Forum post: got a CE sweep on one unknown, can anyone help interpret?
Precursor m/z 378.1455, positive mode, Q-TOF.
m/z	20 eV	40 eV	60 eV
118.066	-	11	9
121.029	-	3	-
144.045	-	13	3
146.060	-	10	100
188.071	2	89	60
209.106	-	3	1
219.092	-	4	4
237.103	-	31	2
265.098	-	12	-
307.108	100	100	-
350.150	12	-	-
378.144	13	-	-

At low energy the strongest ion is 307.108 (C18H15N2O3+), but at high energy 146.060 (C9H8NO+) outgrows it.
Ionized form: [M+H-NH3]+
Fragment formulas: 350.150 C20H20N3O3+; 307.108 C18H15N2O3+; 265.098 C16H13N2O2+; 237.103 C15H13N2O+; 188.071 C11H10NO2+; 146.060 C9H8NO+; 144.045 C9H6NO+; 118.066 C8H8N+
State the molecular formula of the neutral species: C21H22N4O4
Structure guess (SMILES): CC(=O)N1CCc2cc(C(=O)Nc3cccc(C(=O)N(C)CC(N)=O)c3)ccc21
